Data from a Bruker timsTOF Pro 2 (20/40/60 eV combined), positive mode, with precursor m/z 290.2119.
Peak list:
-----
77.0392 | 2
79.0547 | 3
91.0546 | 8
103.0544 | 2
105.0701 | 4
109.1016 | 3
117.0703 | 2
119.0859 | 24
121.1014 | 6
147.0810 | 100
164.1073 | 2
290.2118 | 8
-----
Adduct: [M+H]+
Which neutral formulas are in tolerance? C11H27N7S (-0.8 ppm), C18H27NO2 (+1.5 ppm), C16H26F3N (+10.0 ppm); 6 CHNOPSFCl formulas within 10 ppm
MolecularFormula: C18H27NO2
Which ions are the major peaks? 147.0810 C10H11O+; 121.1014 C9H13+; 119.0859 C9H11+; 105.0701 C8H9+; 91.0546 C7H7+
Structure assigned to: N-{[(1S,3R)-3-(hydroxymethyl)cyclohexyl]methyl}-2,4,6-trimethylbenzamide
Structure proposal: Cc1cc(C)c(C(=O)NCC2CCCC(CO)C2)c(C)c1
